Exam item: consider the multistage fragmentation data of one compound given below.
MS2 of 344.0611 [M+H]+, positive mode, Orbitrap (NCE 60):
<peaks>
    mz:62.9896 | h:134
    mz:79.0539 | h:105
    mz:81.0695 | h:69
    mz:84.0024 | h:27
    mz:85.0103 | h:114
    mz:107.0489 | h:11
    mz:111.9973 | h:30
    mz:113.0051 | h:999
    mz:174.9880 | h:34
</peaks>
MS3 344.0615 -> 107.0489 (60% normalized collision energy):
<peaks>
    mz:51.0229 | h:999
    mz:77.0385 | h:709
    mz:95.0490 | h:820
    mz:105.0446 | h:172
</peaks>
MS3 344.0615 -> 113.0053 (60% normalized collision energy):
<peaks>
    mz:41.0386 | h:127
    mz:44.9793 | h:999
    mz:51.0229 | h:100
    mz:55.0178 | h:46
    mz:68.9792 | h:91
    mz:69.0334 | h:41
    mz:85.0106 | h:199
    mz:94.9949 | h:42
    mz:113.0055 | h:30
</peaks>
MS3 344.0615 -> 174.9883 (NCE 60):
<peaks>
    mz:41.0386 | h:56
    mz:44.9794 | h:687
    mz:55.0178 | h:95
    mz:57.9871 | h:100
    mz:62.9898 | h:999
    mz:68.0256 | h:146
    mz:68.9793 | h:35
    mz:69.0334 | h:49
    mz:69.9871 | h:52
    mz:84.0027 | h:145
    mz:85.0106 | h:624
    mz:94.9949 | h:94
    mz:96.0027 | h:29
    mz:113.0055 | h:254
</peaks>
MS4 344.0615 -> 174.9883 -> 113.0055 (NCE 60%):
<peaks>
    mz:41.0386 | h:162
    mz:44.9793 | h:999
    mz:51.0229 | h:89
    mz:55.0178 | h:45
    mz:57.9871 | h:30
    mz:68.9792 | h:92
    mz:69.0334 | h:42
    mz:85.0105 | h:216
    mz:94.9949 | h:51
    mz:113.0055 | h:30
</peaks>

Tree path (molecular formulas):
C14H18NO5S2+ -(C7H11NO4S2)-> C7H7O+
C14H18NO5S2+ -(C8H11NO3)-> C6H7O2S2+ -(CH2OS)-> C5H5OS+
formula	C14H17NO5S2
smiles	CS(=O)(=O)c1ccc(CNC(=O)C2(C(=O)O)CC=CCC2)s1
